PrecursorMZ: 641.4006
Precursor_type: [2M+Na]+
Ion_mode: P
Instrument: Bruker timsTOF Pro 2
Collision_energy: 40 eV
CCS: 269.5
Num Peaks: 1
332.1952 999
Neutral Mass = 309.2052
Formula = C16H27N3O3
